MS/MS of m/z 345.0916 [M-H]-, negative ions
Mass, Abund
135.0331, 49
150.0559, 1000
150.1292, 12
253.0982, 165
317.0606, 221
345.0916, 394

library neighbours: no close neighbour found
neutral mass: 346.0987
formula: C17H18N2O4S
fragments: 317.0606 C15H13N2O4S-; 135.0331 C7H5NO2-
neutral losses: C2H4 (ethylene) to 317.0606
smiles: COC(=O)c1ccc(S(=O)(=O)NC2(c3ccccc3)CCC2)cn1
instrument: Bruker timsTOF Pro 2
collision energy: 20 eV
ccs: 177.4
